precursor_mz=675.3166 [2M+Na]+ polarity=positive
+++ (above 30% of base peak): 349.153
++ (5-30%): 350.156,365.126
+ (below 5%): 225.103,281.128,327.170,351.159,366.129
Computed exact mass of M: 326.1630
Q: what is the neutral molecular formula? C19H22N2O3
Which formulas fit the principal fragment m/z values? 349.153 C19H22N2NaO3+, 281.128 C17H17N2O2+
Top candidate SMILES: CCOCc1cccc(NC(=O)c2cccc(NC(=O)CC)c2)c1
MS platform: Bruker timsTOF Pro 2
CE: stepped 20/40/60 eV
Collision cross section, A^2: 248.2
